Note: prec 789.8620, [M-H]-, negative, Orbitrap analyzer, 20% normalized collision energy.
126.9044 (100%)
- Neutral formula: C18H24I3N3O8
- Which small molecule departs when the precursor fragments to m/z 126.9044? C18H23I2N3O8
- What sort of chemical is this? Benzoic acids and derivatives
- Substructures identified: amide, alcohol, methoxy, benzene ring
- Best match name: iopromide
- SMILES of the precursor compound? OC(CO)CNC(=O)c1c(I)c(NC(=O)COC)c(I)c(C(=O)N(C)CC(O)CO)c1I
